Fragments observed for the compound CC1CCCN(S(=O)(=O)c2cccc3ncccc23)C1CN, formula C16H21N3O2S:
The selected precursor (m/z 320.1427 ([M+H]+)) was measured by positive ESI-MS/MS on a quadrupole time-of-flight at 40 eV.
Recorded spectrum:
-----
96.082 (2) C6H10N+
98.097 (9) C6H12N+
110.097 (3) C7H12N+
112.112 (3) C7H14N+
128.050 (100) C9H6N+
130.065 (4) C9H8N+
192.012 (5) C9H6NO2S+
209.039 (5) C9H9N2O2S+
291.117 (11) C15H19N2O2S+
-----
